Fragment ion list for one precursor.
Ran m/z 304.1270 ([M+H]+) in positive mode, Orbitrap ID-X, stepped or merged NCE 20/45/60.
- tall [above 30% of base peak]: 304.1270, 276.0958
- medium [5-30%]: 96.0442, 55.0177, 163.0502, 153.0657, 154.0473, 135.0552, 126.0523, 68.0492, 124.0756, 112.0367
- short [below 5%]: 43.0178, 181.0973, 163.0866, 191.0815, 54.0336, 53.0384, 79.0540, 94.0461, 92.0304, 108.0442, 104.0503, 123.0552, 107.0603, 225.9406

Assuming [M+H]+, what neutral mass results? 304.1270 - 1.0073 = 303.1197 Da.
A 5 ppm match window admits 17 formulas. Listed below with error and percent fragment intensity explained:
C13H16F3N3O2 +0.9 ppm, 99%
C11H13N9O2 +1.7 ppm, 97%
C9H18N7O3P -3.8 ppm, 98%
C10H18ClN7O2 -4.4 ppm, 87%
In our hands C13H16F3N3O2 and C9H18N7O3P covered the product ions equally; we went with C13H16F3N3O2 (+0.9 ppm, RDBE 6).
Going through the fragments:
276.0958 C11H13F3N3O2+, loss of ethylene (C2H4)
163.0502 C8H7N2O2+, loss of C5H10F3N
154.0473 C5H7F3NO+, loss of C8H10N2O
135.0552 C7H7N2O+, loss of C6H10F3NO
126.0523 C4H7F3N+, loss of C9H10N2O2
112.0367 C3H5F3N+, loss of C10H12N2O2
68.0492 C4H6N+, loss of C9H11F3N2O2
55.0177 C3H3O+, loss of C10H14F3N3O
43.0178 C2H3O+, loss of C11H14F3N3O
Fragment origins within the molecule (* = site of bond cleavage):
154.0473 *CC(=O)N(C)CC(F)(F)F
112.0367 *N(C)CC(F)(F)F
Final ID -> CN(CC(F)(F)F)C(=O)Cn1cnc(C2CCC2)cc1=O | C13H16F3N3O2
